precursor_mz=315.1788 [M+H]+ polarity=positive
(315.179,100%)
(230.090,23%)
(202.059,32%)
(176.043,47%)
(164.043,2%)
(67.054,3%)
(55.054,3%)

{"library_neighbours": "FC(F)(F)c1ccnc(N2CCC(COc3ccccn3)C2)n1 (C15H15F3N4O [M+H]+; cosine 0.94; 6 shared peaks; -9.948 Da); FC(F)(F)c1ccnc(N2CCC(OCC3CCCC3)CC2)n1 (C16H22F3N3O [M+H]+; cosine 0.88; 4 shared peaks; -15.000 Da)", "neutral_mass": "314.1718", "formula": "C15H21F3N4", "smiles": "FC(F)(F)c1ccnc(N2CCC(N3CCCCC3)CC2)n1", "instrument": "Orbitrap ID-X", "collision_energy": "merged NCE 15/20/45/60"}
